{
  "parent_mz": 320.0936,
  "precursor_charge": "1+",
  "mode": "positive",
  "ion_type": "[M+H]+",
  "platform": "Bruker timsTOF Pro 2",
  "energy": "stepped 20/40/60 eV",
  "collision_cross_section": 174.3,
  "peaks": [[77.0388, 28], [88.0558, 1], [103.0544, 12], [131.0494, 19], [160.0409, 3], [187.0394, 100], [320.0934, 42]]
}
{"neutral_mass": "319.0856", "formula": "C16H14FNO5", "rdbe": "10", "smiles": "O=C(c1ccc(Oc2ccccc2)o1)N1CCC(F)(C(=O)O)C1", "name": "3-fluoro-1-(5-phenoxyfuran-2-carbonyl)pyrrolidine-3-carboxylic acid"}
